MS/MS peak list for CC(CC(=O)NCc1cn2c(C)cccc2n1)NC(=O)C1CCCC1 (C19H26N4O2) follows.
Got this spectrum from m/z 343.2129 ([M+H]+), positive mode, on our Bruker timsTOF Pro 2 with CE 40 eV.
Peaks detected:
69.0704:5 86.0607:7 97.0654:2 114.0928:2 140.1083:3 145.0772:100 162.1037:12 204.1140:5 230.1292:7
Ion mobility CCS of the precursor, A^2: 183.0
